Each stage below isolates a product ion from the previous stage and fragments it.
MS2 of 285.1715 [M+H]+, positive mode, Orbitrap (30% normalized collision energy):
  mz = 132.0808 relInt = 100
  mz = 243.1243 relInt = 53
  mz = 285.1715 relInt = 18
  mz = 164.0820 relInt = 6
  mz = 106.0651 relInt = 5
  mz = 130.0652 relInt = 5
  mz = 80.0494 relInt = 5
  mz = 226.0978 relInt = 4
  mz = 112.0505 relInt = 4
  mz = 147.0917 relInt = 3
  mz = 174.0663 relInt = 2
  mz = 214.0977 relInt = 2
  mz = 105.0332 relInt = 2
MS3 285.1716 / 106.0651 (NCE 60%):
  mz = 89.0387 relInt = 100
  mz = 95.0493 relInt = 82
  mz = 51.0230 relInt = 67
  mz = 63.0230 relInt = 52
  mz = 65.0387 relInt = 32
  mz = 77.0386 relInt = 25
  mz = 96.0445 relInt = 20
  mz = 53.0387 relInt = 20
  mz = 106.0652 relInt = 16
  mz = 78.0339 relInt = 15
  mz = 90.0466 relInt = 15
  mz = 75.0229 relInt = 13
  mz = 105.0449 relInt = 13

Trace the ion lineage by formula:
C16H21N4O+, minus C9H13N3O gives C7H8N+
Question: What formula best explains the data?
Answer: C16H20N4O
Question: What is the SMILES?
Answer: CC(C)Oc1nccnc1N1CCCC1c1cccnc1
